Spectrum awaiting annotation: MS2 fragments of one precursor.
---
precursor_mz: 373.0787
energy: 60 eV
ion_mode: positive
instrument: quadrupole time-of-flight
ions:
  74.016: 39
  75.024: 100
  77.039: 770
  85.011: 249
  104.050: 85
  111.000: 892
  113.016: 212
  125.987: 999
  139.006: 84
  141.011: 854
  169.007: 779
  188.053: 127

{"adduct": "[M+H]+", "formula": "C19H17ClN2O2S", "smiles": "COc1cc(C(=O)NCCc2csc(-c3ccccc3)n2)ccc1Cl", "name": "4-chloro-3-methoxy-N-[2-(2-phenyl-1,3-thiazol-4-yl)ethyl]benzamide"}
